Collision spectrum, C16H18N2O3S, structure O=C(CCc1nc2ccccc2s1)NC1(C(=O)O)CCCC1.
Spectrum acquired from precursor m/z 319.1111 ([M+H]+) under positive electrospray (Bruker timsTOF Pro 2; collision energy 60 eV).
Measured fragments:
mz_values = { 84.081,97.011,104.050,108.003,109.011,111.008,121.011,136.022,148.023,150.018,162.038,164.035,190.033 };
intensity_values = { 3,6,12,2,68,3,4,7,100,5,93,5,11 };
annotation = ["C5H10N+","","C7H6N+","","","C5H3O3+","","C7H6NS+","C8H6NS+","","C9H8NS+","","C10H8NOS+"]
Ion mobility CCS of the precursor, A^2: 173.5
